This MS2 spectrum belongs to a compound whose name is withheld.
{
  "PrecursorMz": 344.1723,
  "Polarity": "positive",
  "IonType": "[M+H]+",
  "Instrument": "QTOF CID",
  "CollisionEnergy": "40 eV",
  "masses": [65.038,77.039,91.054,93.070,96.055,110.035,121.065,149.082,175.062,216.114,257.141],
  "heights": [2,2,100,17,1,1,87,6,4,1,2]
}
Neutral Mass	343.1644
Formula	C17H21N5O3
Name	3-[1-(2-cyanoethyl)-1H-pyrazol-3-yl]-1-(2-hydroxyethyl)-1-[(2-methoxyphenyl)methyl]urea
Smiles	COc1ccccc1CN(CCO)C(=O)Nc1ccn(CCC#N)n1
